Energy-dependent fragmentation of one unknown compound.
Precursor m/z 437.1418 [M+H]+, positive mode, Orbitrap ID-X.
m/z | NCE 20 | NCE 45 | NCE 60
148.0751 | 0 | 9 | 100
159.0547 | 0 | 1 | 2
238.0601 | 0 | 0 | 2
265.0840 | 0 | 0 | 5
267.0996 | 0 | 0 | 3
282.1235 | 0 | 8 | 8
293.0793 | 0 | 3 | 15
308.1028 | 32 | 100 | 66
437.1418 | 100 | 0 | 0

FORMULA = C23H18F2N4O3
SMILES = c1cc(F)c(NC(=O)Nc2ccc3nc(C)n(-c4ccc(OC)cc4)c(=O)c3c2)cc1F
